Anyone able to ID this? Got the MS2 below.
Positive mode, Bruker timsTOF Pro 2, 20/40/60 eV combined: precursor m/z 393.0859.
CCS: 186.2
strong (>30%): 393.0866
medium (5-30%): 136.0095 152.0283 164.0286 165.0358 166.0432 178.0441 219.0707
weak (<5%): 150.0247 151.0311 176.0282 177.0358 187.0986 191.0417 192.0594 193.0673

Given [M+H]+, one obtains M = 393.0859 - 1.0073 = 392.0786 Da.
Mass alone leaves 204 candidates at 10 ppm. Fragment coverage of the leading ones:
C19H12F4N2O3 +0.6 ppm, 100%
C16H16N4O6S -1.1 ppm, 100%
C9H10F6N8O3 +1.6 ppm, 100%
C17H17FN4O2S2 +2.4 ppm, 100%
Fragment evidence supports C17H17FN4O2S2 and C19H12F4N2O3 equally; accepted formula C17H17FN4O2S2 at +2.4 ppm with RDBE 11.
Key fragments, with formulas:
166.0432 C7H8N3S+, loss of C10H10FNO2S
152.0283 C6H6N3S+, loss of C11H12FNO2S
136.0095 C6H4N2S+, loss of C11H14FN2O2S
Pieces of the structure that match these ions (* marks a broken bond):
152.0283 *N(*)c1ncnc2ccsc12
136.0095 *c1ncnc2ccsc12
It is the C17H17FN4O2S2 compound drawn as Cc1ccc(S(=O)(=O)N2CCN(c3ncnc4ccsc34)CC2)c(F)c1.
